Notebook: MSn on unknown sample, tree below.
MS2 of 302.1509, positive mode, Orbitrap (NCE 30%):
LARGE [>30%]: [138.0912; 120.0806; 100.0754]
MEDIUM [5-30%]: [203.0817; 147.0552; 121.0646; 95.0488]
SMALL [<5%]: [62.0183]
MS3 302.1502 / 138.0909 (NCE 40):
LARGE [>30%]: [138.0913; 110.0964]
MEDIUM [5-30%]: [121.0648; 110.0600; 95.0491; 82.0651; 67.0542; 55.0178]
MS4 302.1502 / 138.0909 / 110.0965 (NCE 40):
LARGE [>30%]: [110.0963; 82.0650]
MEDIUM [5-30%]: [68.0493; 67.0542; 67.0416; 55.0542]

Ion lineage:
C16H20N3O3+, minus C8H8N2O2 gives C8H12NO+, minus CO gives C7H12N+
Note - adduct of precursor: [M+H]+
Which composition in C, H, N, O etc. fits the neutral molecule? C16H19N3O3
Assign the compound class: Organoheterocyclic compounds > Diazanaphthalenes
Anyone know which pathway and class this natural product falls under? Alkaloids > Anthranilic acid alkaloids > Quinazoline alkaloids
Propose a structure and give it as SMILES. O=C(CC1NCCCC1O)Cn1cnc2ccccc2c1=O
Can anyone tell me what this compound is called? Febrifugine
